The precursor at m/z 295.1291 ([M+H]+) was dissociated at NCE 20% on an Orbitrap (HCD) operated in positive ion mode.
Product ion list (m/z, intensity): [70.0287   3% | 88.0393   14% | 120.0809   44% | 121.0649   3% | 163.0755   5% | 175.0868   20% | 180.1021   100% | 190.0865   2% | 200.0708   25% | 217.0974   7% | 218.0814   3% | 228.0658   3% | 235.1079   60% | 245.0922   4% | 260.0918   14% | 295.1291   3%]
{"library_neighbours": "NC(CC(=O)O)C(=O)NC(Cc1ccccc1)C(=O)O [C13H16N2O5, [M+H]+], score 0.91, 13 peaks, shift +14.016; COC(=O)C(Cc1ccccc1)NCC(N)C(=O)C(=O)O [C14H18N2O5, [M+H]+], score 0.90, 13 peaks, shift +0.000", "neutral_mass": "294.1216", "formula": "C14H18N2O5", "fragments": "260.0918 C14H14NO4+, 235.1079 C12H15N2O3+, 217.0974 C12H13N2O2+, 200.0708 C12H10NO2+, 180.1021 C10H14NO2+, 175.0868 C10H11N2O+, 120.0809 C8H10N+, 88.0393 C3H6NO2+", "class": "Amino acids, peptides, and analogues", "smiles": "c1cccc(CC(NC(=O)C(N)CC(=O)O)C(=O)OC)c1", "name": "aspartame"}
